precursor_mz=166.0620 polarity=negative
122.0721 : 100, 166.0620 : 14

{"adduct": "[M-H]-", "candidate_formulas": "C7H9N3O2 (-1.2 ppm)", "formula": "C7H9N3O2", "fragments": "122.0721 C6H8N3-", "rdbe": "5", "smiles": "n1cc(NCC)nc(C(=O)O)c1", "instrument": "Orbitrap ID-X", "collision_energy": "NCE 15"}
